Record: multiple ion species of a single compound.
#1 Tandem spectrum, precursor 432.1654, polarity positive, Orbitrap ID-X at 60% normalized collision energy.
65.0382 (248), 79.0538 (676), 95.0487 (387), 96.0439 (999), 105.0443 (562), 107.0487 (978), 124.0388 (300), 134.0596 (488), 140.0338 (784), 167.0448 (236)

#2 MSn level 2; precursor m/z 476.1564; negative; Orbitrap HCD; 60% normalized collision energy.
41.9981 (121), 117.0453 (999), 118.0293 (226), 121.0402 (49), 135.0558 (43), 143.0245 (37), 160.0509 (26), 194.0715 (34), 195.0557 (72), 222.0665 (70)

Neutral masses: 431.1581 from 432.1654 as [M+H]+, 431.1582 from 476.1564 as [M+HCOO]-.
FORMULA: C23H21N5O4
FRAGMENTS: from the [M+H]+ precursor, 134.0596 C8H8NO+, 107.0487 C7H7O+, 105.0443 C6H5N2+, 95.0487 C6H7O+, 79.0538 C6H7+
SMILES: COc1ccccc1C=NNC(=O)c1cccc(C(=O)NN=Cc2ccccc2OC)n1
